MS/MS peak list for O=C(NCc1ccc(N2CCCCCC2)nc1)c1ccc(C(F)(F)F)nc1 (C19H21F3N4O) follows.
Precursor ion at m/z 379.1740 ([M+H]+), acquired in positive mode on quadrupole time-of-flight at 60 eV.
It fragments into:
107.061 100 = C6H7N2+
119.061 74
189.139 56 = C12H17N2+
174.016 48 = C7H3F3NO+
309.096 43 = C14H12F3N4O+
191.043 30 = C7H6F3N2O+
92.050 28 = C6H6N+
171.037 25 = C7H5F2N2O+
146.022 23 = C6H3F3N+
321.096 21 = C15H12F3N4O+
80.050 19 = C5H6N+
133.076 19 = C8H9N2+
173.032 13 = C7H4F3N2+
134.077 13
106.065 11
132.069 10 = C8H8N2+
108.045 10 = C6H6NO+
128.031 10 = C6H4F2N+
146.087 8
291.087 8 = C14H10F3N4+
CCS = 198.3
